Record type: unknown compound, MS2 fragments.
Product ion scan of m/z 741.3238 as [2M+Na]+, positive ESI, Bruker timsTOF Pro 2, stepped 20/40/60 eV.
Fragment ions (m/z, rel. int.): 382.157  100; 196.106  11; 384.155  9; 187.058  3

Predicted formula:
C19H25N3O2S
Structural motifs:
amide; tertiary amine; benzene ring; thiophene
Output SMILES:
Cc1ccc(C(NC(=O)CN(C)CC(=O)N(C)C)c2cccs2)cc1
